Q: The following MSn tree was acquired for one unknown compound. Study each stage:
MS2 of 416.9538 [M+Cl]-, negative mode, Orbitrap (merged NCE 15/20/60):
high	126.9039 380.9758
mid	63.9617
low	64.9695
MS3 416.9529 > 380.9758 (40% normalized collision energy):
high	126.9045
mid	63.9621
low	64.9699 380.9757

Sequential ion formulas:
C11H15ClIN2O3S- -(ClH)-> C11H14IN2O3S-
Give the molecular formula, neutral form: C11H15IN2O3S. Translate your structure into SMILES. O=S(=O)(NCc1cccc(I)c1)N1CCOCC1.
